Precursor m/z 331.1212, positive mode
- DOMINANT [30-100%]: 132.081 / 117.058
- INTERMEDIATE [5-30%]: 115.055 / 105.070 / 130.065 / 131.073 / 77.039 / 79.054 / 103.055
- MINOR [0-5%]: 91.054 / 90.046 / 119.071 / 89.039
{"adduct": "[M+H]+", "formula": "C18H19ClN2O2", "groups": "amide; methoxy; aniline nitrogen; benzene ring; aryl chloride", "smiles": "COc1cc(Cl)c(C)cc1NC(=O)CN1CCc2ccccc21", "instrument": "Bruker timsTOF Pro 2", "collision_energy": "60 eV", "ccs": "184.8"}
